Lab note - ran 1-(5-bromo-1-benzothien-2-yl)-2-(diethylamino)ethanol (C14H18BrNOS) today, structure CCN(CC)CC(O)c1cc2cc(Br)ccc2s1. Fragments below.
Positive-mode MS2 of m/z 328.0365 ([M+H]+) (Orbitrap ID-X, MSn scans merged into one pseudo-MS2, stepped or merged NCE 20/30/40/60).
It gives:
- ABUNDANT (> 30 %): 160.034 [C10H8S+],310.026 [C14H17BrNS+]
- LESS ABUNDANT (5–30 %): 86.096 [C5H12N+],115.054,238.952 [C10H8BrS+],265.963 [C11H9BrNS+],280.987 [C12H12BrNS+],328.037 [C14H19BrNOS+]
